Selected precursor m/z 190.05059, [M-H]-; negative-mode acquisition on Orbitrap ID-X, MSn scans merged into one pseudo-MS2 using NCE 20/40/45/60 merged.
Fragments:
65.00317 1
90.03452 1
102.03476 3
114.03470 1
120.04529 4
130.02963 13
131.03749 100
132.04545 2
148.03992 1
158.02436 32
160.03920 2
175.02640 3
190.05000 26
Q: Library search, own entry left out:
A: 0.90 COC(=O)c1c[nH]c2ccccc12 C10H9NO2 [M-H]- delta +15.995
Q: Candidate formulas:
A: C8H11F2NS (-0.8 ppm), C10H9NO3 (-2.0 ppm), C5H10ClN5O (+2.5 ppm), C5H9F4NO2 (+4.8 ppm)
Q: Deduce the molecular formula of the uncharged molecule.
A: C10H9NO3
Q: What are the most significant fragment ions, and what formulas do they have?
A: 158.02436 C9H4NO2-; 131.03749 C8H5NO-; 130.02963 C8H4NO-
Q: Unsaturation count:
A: 7
Q: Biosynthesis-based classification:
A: Alkaloids > Tryptophan alkaloids
Q: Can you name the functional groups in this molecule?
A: ester; phenol; methoxy; benzene ring; indole
Q: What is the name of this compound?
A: Methyl 5-hydroxy-1H-indole-3-carboxylate
Q: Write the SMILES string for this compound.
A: COC(=O)c1c[nH]c2ccc(O)cc12
Q: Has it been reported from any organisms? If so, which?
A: Hyrtios erectus
